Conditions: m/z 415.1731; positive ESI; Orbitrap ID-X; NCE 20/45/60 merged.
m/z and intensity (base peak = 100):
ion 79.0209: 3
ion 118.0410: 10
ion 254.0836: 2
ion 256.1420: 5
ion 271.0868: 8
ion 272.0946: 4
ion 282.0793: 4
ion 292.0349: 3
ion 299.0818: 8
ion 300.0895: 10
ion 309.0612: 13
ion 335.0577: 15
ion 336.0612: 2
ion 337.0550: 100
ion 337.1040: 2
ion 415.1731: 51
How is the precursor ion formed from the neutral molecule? [M+Na]+. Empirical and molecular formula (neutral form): C22H24N4O3. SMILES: Cc1cnc(OCC23CCCC2CN(C(=O)Cc2noc4ccccc24)C3)nc1.
